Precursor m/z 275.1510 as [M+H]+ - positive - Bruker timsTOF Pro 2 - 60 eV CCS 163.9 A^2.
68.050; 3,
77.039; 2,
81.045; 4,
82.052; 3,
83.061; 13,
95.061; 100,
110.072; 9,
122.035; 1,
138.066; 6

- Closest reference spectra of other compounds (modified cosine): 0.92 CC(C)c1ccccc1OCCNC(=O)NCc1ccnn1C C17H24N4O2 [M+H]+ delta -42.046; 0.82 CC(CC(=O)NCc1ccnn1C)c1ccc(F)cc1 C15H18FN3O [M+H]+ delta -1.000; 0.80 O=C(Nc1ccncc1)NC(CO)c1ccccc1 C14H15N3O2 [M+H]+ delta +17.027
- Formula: C14H18N4O2
- Note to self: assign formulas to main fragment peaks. 138.066 C6H8N3O+; 110.072 C5H8N3+; 95.061 C5H7N2+; 83.061 C4H7N2+; 81.045 C4H5N2+
- Diagnostic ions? 77.039 = phenyl
- Structure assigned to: 3-[(1-methyl-1H-pyrazol-5-yl)methyl]-1-(2-phenoxyethyl)urea
- Assigned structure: Cn1nccc1CNC(=O)NCCOc1ccccc1
